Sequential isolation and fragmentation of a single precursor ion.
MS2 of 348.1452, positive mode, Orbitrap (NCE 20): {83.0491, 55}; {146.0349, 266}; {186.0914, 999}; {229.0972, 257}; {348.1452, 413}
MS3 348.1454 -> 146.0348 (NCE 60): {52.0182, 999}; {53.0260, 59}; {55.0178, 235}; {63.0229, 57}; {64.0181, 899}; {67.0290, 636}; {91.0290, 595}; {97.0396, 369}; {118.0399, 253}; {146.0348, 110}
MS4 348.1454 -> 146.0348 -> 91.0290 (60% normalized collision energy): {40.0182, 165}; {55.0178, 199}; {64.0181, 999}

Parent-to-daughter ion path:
C19H18N5O2+ -(C12H14N2O)-> C7H4N3O+ -(C2HNO)-> C5H3N2+
Q: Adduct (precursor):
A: [M+H]+
Q: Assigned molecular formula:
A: C19H17N5O2
Q: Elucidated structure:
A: c1(-c2nc(CCNC(=O)c3cnn4ccncc34)c(C)o2)ccccc1
